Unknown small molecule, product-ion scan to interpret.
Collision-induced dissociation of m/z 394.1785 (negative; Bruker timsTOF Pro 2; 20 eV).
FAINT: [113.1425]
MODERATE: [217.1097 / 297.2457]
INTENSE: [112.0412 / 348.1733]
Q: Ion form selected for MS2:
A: [M+HCOO]-
Q: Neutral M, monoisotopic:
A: 349.1802
Q: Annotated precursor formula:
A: C19H25FN3O5-
Q: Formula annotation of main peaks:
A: 348.1733 C18H23FN3O3-
Q: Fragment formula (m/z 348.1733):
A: C18H23FN3O3-
Q: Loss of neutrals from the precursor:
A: CH2O2 (formic acid from the adduct) to 348.1733
Q: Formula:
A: C18H24FN3O3
Q: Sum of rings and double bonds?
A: 8
Q: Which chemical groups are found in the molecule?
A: amide, lactam, tertiary amine, benzene ring, aryl fluoride
Q: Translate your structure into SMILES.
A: CCOc1ccc(CN2CC(N3CC(C(=O)NC)CC3=O)C2)cc1F
Q: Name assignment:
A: 1-{1-[(4-ethoxy-3-fluorophenyl)methyl]azetidin-3-yl}-N-methyl-5-oxopyrrolidine-3-carboxamide
